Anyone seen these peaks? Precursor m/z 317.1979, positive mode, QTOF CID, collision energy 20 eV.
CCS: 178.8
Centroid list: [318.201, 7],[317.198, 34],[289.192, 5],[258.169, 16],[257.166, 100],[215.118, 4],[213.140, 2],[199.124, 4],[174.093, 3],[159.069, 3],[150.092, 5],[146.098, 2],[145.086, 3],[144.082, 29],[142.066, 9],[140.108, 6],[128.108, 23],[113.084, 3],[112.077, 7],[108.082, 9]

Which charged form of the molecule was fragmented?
[M+H]+
Neutral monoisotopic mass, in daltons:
316.1899
Precursor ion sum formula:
C17H25N4O2+
What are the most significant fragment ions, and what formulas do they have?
128.108 C7H14NO+, 112.077 C6H10NO+, 108.082 C7H10N+
Assign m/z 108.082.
C7H10N+
Lost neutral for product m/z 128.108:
C10H11N3O
Proposed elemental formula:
C17H24N4O2
DBE:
8
Detected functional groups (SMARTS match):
methoxy, tertiary amine, benzene ring, morpholine
Give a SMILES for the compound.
COCc1ccccc1-n1cc(CN2CC(C)OC(C)C2)nn1
